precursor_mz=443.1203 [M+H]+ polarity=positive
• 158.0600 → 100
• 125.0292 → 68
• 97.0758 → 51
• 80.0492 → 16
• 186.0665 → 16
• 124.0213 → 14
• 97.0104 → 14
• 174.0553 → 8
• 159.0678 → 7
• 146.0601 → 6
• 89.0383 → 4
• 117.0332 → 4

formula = C21H22N4O3S2
smiles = Cc1cc(C)n(C(CNS(=O)(=O)c2ccc(-c3coc(C)n3)cc2)c2cccs2)n1
instrument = Orbitrap ID-X
collision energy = NCE 60%
